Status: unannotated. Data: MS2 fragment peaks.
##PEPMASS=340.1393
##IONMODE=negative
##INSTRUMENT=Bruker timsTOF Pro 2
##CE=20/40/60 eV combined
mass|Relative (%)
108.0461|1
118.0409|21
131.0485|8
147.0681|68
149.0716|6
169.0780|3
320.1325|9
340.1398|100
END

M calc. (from [M-H]-): 340.1393 + 1.0073 = 341.1466 Da
Accurate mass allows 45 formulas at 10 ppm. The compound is C15H18F3N5O (+0.7 ppm, 8 rings plus double bonds).
Main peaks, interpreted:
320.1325 C15H16F2N5O-, loss of hydrogen fluoride (FH)
147.0681 C7H7N4-, loss of C8H10F3NO
118.0409 C6H4N3-, loss of C9H13F3N2O
Fragment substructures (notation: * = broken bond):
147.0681 *NCc1nc2cccnc2[nH]1
118.0409 *c1nc2cccnc2[nH]1
This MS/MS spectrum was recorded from O=C(NCc1nc2cccnc2[nH]1)C1CCCN(CC(F)(F)F)C1, which has the formula C15H18F3N5O.
Some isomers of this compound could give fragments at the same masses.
